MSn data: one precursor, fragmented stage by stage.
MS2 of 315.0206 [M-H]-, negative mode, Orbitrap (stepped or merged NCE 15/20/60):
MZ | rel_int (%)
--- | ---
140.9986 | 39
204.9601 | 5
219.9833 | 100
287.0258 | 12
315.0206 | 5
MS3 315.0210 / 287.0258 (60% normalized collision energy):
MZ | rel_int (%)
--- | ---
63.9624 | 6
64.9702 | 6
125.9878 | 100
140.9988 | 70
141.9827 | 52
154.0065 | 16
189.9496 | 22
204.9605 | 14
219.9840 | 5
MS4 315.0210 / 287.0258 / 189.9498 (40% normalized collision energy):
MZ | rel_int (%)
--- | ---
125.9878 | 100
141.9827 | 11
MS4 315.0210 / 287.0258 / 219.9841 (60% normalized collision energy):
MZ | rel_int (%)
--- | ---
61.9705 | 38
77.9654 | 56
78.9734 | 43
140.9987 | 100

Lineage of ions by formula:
C12H12ClN2O4S-, minus CO gives C11H12ClN2O3S-, minus C5H9N2 gives C6H3ClO3S-
C12H12ClN2O4S-, minus CO gives C11H12ClN2O3S-, minus C4H5N gives C7H7ClNO3S-
{"formula": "C12H13ClN2O4S", "name": "3-chloro-4-methoxy-N-[2-(1,2-oxazol-4-yl)ethyl]benzene-1-sulfonamide", "smiles": "COc1ccc(S(=O)(=O)NCCc2cnoc2)cc1Cl"}
